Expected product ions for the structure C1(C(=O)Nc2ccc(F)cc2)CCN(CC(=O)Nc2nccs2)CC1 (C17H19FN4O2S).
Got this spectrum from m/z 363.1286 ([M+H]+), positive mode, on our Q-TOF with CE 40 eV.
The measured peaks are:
<productMz>235.1249 192.0827 96.0814 206.0984 124.0764 112.0763 152.0711 124.0562 224.0861</productMz>
<relInt>1000 200 170 62 32 31 22 20 20</relInt>
<ion>"C13H16FN2O+" "C11H11FNO+" "C6H10N+" "C12H13FNO+" "" "C6H10NO+" "C8H10NO2+" "C7H7FN+" ""</ion>
